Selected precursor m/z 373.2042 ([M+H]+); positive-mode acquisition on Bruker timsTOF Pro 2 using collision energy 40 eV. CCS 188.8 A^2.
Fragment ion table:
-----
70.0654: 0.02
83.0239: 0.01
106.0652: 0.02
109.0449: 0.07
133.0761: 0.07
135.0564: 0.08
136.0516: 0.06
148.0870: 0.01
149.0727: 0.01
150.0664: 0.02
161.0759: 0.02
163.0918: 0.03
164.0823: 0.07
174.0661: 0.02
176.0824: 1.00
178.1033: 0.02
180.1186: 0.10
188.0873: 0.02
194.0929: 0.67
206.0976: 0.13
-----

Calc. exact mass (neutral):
372.1962
Which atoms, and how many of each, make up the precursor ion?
C20H26FN4O2+
Peak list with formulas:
206.0976 C12H13FNO+, 194.0929 C9H12N3O2+, 180.1186 C11H15FN+, 176.0824 C9H10N3O+, 164.0823 C8H10N3O+
Fragment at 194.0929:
C9H12N3O2+
If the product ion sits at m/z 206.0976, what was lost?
C8H13N3O
Do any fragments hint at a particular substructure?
109.0449 = fluorobenzyl
Proposed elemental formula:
C20H25FN4O2
How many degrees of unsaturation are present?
10
Substructure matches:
urea; benzene ring; pyrrolidine; pyrazole; aryl fluoride
Structure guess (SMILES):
c1(F)cccc(CC2CCCN2C(=O)Nc2cc(C3CCCO3)nn2C)c1
